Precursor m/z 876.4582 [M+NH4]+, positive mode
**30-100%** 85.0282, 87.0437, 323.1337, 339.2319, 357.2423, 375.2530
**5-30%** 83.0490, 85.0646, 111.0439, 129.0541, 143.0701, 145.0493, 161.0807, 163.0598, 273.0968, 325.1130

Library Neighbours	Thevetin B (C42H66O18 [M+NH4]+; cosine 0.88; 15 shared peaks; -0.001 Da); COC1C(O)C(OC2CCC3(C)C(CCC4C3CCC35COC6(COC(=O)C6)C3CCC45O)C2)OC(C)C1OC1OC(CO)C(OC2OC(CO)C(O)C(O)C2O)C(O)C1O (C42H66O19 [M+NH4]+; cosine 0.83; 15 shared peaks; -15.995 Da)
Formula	C42H66O18
Precursor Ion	C42H70NO18+
Fragments	375.2530 C23H35O4+, 357.2423 C23H33O3+, 323.1337 C13H23O9+
Smiles	COC1CC(OC2CCC3(C)C(CCC4C3CCC3(C)C(C5=CC(=O)OC5)C(O)CC43O)C2)OC(C)C1OC1OC(COC2OC(CO)C(O)C(O)C2O)C(O)C(O)C1O
Instrument	Orbitrap ID-X, MSn scans merged into one pseudo-MS2
Collision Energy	merged NCE 15/20/40/60
